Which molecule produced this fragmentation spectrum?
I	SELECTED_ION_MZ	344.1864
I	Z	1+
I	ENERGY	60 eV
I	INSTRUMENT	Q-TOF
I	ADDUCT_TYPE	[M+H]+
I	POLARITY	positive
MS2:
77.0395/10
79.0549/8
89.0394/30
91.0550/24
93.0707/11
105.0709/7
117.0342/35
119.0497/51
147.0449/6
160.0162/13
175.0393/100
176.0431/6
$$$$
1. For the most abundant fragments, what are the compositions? 175.0393 C10H7O3+, 119.0497 C8H7O+, 117.0342 C8H5O+, 93.0707 C7H9+, 91.0550 C7H7+, 89.0394 C7H5+, 79.0549 C6H7+, 77.0395 C6H5+
2. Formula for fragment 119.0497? C8H7O+
3. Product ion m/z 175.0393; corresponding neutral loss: C10H19NO
4. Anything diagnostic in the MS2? 77.0395 = phenyl
5. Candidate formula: C20H25NO4
6. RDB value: 9
7. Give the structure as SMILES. C1CN(C(=O)c2cc3cccc(OC)c3o2)CCC12CCC(O)CC2
